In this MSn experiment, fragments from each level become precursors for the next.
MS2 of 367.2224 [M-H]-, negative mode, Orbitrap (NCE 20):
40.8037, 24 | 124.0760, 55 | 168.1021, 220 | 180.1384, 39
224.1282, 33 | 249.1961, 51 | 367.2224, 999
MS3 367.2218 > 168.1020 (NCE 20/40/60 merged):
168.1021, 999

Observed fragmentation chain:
C19H31N2O5- -(C10H17NO3)-> C9H14NO2-
Question: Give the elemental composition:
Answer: C19H32N2O5
Question: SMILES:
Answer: CCCC(NC(C)C(=O)N1C(C(=O)O)CC2CCCCC21)C(=O)OCC
Question: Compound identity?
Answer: Perindopril
